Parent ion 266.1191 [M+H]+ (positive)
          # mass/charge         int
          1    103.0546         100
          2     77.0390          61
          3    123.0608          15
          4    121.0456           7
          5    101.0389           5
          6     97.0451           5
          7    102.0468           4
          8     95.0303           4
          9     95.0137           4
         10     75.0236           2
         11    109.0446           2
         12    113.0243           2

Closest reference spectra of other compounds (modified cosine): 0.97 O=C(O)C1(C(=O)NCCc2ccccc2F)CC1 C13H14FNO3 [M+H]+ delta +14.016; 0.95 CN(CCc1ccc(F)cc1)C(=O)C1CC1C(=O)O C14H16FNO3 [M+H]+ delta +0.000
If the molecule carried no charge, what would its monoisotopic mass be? 265.1114
Which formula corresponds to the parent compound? C14H16FNO3
Diagnostic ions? 77.0390 = phenyl
Give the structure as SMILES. C(Cc1ccc(F)cc1)N(C)C(=O)C1(C(=O)O)CC1
Which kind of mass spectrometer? Bruker timsTOF Pro 2
Collision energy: 60 eV
CCS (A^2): 154.3
